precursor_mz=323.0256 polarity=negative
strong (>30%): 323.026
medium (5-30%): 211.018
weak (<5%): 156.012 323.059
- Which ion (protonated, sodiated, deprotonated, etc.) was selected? [M-H]-
- Formulas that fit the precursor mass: C17H9ClF4 (0.0 ppm), C9H14Cl2N6OS (+0.6 ppm), C14H13ClN2O3S (-2.1 ppm), C8H18Cl2N2O5S (+4.7 ppm); 58 CHNOPSFCl formulas within 5 ppm
- Formula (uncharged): C14H13ClN2O3S
- Major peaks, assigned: 211.018 C8H7N2O3S-; 156.012 C6H6NO2S-
- Which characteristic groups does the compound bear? amide, sulfonamide, benzene ring, aryl chloride
- Which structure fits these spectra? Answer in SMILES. NS(=O)(=O)c1ccc(CNC(=O)c2ccccc2Cl)cc1
- Which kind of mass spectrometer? Orbitrap ID-X
- Which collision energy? 20% (normalized)
